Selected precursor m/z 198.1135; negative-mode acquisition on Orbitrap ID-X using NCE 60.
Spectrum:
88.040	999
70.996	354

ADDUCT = [M-H]-
FORMULA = C10H17NO3
FRAGMENTS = 88.040 C3H6NO2-
SMILES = CC(NC(=O)C1CCCCC1)C(=O)O
NAME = (2S)-2-(cyclohexylformamido)propanoic acid
